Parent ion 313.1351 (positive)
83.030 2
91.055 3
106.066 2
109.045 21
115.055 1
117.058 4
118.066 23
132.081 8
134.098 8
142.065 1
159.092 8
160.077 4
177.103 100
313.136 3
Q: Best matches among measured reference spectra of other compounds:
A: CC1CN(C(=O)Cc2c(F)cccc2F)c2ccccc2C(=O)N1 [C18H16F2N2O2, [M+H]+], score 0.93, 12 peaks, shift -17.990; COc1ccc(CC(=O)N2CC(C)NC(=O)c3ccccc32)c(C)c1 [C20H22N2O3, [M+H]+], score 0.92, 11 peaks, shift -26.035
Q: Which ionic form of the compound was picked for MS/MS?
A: [M+H]+
Q: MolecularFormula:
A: C18H17FN2O2
Q: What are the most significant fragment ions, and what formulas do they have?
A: 159.092 C10H11N2+, 132.081 C9H10N+, 118.066 C8H8N+, 109.045 C7H6F+
Q: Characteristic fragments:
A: 109.045 = fluorobenzyl
Q: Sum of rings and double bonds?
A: 11
Q: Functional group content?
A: amide, lactam, benzene ring, aryl fluoride
Q: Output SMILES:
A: CC1CN(C(=O)Cc2ccc(F)cc2)c2ccccc2C(=O)N1
Q: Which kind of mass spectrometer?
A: Bruker timsTOF Pro 2
Q: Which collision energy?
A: 20/40/60 eV combined
Q: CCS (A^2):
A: 164.4
